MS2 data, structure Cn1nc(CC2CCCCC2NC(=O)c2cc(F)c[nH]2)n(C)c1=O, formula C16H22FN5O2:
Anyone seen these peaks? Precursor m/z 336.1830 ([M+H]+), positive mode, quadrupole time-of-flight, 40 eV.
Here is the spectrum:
[225.1711,4]
[208.1449,76]
[140.0825,3]
[128.0821,8]
[126.0666,100]
[112.0198,9]
[81.0699,10]
